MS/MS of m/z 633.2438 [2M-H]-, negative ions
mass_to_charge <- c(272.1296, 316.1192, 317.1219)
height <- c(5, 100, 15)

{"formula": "C17H19NO5", "smiles": "O=C(O)C1CCN(C(=O)c2cccc3c2OCO3)C2CCCC12", "instrument": "Bruker timsTOF Pro 2", "collision_energy": "40 eV", "ccs": "244.0"}
